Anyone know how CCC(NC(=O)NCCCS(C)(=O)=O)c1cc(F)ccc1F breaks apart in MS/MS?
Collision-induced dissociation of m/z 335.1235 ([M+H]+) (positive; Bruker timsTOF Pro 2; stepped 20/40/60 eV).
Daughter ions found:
- Tall: 121.0323 / 127.0359 / 138.0589
- Medium: 78.9850 / 123.0285 / 140.0548 / 155.0667 / 181.0646
- Short: 65.0060 / 164.0380 / 335.1238
